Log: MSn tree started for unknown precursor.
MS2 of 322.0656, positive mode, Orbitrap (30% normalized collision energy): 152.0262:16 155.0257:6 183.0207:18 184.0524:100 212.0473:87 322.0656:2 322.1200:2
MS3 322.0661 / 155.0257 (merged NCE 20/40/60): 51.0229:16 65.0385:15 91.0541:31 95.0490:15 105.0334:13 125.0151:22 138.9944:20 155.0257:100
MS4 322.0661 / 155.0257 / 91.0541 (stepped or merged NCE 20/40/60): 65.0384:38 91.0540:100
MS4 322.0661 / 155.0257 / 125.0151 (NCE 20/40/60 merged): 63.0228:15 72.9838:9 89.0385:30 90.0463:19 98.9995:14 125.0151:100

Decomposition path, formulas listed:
C16H17ClNO2S+, minus C8H9NOS gives C8H8ClO+, minus CHClO gives C7H7+
C16H17ClNO2S+, minus C8H9NOS gives C8H8ClO+, minus CH2O gives C7H6Cl+
Q: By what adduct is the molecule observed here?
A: [M+H]+
Q: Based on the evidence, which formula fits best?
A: C16H16ClNO2S
Q: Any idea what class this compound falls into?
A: Amino acids, peptides, and analogues
Q: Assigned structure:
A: COC(=O)C(c1ccccc1Cl)N1CCc2ccsc2C1
